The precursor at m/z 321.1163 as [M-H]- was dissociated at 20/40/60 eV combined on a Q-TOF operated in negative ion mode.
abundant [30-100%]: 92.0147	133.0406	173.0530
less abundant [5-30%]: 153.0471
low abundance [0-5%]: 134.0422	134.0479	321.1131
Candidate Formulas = C12H23ClN4O2S (+1.7 ppm), C15H16F2N4O2 (-1.7 ppm), C13H18N6O2S (+7.4 ppm), C11H20FN4O4P (+9.2 ppm); 51 CHNOPSFCl formulas within 10 ppm
Formula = C15H16F2N4O2
Rdbe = 9
Smiles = c1cnccc1C(C)NC(=O)Nc1cccc(OCC(F)F)n1
Name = 3-[6-(2,2-difluoroethoxy)pyridin-2-yl]-1-[1-(pyridin-4-yl)ethyl]urea
